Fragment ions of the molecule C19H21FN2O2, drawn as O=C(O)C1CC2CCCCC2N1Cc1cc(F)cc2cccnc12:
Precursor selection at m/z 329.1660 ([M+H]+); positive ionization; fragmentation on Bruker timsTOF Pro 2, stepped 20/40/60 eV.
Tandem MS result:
# >30%
160.057 [C10H7FN+], 329.168 [C19H22FN2O2+]
# 5-30%
283.162 [C18H20FN2+], 133.046, 140.050
# <5%
134.042, 159.049 [C10H6FN+], 162.072 [C10H9FN+]
Collision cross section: 169.8
